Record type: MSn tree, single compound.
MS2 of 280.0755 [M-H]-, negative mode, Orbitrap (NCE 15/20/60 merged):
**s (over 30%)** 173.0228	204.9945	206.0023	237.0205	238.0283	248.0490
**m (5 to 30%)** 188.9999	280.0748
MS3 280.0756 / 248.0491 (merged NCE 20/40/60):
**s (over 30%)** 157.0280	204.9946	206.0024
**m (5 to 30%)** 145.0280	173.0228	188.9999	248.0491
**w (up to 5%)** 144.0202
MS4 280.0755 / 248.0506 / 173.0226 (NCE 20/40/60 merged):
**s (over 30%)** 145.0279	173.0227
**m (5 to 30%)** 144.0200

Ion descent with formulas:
C12H14N3O3S-, minus CH4O gives C11H10N3O2S-, minus C3H7S gives C8H3N3O2-
Formula	C12H15N3O3S
Class	Benzimidazoles
Name	Ricobendazole
Smiles	[S+]([O-])(CCC)c1ccc2nc(NC(=O)OC)[nH]c2c1
Reported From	Penicillium solitum
